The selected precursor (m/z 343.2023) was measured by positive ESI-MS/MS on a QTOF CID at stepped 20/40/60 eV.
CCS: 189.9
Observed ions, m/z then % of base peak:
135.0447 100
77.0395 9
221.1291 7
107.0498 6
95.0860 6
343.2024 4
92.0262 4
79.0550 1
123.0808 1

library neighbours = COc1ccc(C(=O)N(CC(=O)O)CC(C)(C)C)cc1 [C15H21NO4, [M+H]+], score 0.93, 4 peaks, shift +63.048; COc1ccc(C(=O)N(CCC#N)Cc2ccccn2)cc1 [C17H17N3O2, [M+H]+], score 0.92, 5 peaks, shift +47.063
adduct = [M+H]+
neutral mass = 342.1943
formula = C20H26N2O3
fragments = 221.1291 C12H17N2O2+; 135.0447 C8H7O2+; 107.0498 C7H7O+; 95.0860 C7H11+; 77.0395 C6H5+
rdbe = 9
smiles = COc1ccc(C(=O)N2CCN(C(=O)CC3=CCCCC3)CC2)cc1
